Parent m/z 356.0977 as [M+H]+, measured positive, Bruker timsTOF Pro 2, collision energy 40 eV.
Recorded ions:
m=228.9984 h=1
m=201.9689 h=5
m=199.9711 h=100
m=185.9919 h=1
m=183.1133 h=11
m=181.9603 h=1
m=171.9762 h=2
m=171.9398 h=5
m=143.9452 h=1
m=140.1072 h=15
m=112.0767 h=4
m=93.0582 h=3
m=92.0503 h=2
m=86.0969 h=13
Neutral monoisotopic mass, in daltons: 355.0895. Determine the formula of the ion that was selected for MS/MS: C15H23BrN3O2+. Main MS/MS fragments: 199.9711 C7H7BrNO+, 140.1072 C8H14NO+, 86.0969 C5H12N+. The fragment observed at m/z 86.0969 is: C5H12N+. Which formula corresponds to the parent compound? C15H22BrN3O2. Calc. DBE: 6. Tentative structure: CCn1cc(Br)cc1C(=O)NCCC(=O)N1CCCCC1. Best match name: 4-bromo-1-ethyl-N-[3-oxo-3-(piperidin-1-yl)propyl]-1H-pyrrole-2-carboxamide.
